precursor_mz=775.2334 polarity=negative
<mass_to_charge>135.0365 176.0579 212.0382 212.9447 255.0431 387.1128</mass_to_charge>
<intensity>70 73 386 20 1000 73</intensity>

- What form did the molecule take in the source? [2M-H]-
- what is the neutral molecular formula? C18H20N4O4S
- Annotation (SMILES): COc1ccc(CCNC(=O)NCc2ccc(C#N)cc2)cc1S(N)(=O)=O
- MS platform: Bruker timsTOF Pro 2
- Energy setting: 60 eV
- Collision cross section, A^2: 274.3
